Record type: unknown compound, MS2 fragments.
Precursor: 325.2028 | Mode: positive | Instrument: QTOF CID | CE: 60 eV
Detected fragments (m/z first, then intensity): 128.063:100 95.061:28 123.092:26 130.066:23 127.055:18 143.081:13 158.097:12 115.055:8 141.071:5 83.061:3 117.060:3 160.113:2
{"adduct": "[M+H]+", "formula": "C19H24N4O", "smiles": "Cc1cc(CC(C)NC(=O)N2Cc3ccccc3C3(CC3)C2)n[nH]1"}
